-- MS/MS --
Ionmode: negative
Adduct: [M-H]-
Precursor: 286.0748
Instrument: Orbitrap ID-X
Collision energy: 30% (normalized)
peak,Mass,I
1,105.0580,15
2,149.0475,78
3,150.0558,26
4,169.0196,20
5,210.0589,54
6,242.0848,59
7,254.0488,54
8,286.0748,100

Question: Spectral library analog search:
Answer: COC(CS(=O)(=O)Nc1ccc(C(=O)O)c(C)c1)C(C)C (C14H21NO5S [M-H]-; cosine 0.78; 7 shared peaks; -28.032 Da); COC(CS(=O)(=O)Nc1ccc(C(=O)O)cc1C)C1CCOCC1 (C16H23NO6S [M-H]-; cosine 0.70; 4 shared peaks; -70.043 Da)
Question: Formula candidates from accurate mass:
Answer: C12H17NO5S (-2.3 ppm), C10H14ClF4N3 (+2.9 ppm), C10H11F2N5O3 (-3.2 ppm), C16H9N5O (+4.8 ppm), C11H15FN3O3P (-5.0 ppm); 15 CHNOPSFCl formulas within 5 ppm
Question: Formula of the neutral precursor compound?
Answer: C12H17NO5S
